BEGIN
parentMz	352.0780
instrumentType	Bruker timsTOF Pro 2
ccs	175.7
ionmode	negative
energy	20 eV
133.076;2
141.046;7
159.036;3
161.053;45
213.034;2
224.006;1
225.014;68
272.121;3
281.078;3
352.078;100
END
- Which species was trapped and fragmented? [M-H]-
- Formula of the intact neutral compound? C15H16FN3O4S
- Any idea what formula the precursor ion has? C15H15FN3O4S-
- For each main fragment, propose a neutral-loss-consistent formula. 225.014 C9H6FN2O2S-, 161.053 C9H6FN2-, 141.046 C9H5N2-
- Tentative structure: O=C(O)C1CCCCN1S(=O)(=O)c1cnn(-c2ccccc2F)c1
